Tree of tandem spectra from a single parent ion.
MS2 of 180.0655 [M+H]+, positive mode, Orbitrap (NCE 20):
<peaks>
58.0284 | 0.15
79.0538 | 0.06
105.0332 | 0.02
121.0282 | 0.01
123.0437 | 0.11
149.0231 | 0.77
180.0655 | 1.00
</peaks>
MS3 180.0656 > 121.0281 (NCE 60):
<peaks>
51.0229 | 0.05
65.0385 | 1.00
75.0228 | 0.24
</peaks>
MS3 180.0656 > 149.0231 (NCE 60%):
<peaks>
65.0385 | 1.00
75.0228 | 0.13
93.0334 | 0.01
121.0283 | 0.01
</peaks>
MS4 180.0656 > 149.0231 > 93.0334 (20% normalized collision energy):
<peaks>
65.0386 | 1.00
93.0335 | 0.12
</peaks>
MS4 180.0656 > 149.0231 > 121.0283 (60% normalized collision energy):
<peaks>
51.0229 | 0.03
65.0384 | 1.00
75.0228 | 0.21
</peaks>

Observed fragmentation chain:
C9H10NO3+ -(C2H5NO)-> C7H5O2+
C9H10NO3+ -(CH5N)-> C8H5O3+ -(C2O2)-> C6H5O+
C9H10NO3+ -(CH5N)-> C8H5O3+ -(CO)-> C7H5O2+
Q: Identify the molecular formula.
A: C9H9NO3
Q: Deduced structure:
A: CNC(=O)c1cccc(C(=O)O)c1
Q: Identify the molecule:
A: 3-(methylcarbamoyl)benzoic Acid
